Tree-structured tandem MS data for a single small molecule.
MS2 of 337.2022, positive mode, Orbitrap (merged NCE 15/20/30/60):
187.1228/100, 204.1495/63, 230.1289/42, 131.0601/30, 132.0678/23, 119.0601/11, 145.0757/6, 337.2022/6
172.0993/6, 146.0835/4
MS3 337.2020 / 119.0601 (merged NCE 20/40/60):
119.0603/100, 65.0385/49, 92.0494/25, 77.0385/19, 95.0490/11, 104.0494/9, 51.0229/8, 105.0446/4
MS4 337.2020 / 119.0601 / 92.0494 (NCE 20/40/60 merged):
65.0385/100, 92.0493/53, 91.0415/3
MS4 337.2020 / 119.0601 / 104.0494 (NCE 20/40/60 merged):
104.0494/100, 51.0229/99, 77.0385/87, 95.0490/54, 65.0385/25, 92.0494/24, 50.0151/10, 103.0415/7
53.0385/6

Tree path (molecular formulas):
C20H25N4O+, minus C13H18N2O gives C7H7N2+, minus CHN gives C6H6N+
C20H25N4O+, minus C13H18N2O gives C7H7N2+, minus HN gives C7H6N+
adduct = [M+H]+
formula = C20H24N4O
smiles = CCC(C)C(NC(=O)NCc1ccccc1)c1nc2ccccc2[nH]1
